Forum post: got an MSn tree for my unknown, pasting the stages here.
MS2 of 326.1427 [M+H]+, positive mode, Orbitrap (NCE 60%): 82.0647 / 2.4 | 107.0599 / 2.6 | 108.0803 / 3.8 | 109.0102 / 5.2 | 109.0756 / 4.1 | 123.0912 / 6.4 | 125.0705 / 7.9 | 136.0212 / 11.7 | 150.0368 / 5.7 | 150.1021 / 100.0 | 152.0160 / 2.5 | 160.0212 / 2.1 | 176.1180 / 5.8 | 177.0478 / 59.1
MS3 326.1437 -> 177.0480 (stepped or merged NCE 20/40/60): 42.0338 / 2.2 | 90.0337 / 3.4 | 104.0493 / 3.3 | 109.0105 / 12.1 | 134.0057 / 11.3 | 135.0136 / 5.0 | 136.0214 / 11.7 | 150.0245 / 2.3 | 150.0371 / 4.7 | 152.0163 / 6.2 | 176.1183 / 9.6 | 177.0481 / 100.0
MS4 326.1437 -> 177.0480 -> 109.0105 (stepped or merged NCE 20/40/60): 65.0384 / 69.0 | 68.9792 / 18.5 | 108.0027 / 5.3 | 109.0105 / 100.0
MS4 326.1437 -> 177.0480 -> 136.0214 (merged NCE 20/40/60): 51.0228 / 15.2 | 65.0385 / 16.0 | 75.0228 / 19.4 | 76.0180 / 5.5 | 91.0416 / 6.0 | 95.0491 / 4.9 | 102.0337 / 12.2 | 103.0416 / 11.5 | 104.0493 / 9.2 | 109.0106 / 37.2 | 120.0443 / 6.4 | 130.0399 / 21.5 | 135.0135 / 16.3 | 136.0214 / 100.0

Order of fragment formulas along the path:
C17H20N5S+ -(C8H11N3)-> C9H9N2S+ -(C2H3N)-> C7H6NS+
FORMULA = C17H19N5S
SMILES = Cc1cc(C)nc(N2CCN(c3nsc4ccccc34)CC2)n1
NAME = 3-[4-(4,6-dimethylpyrimidin-2-yl)piperazin-1-yl]-1,2-benzothiazole
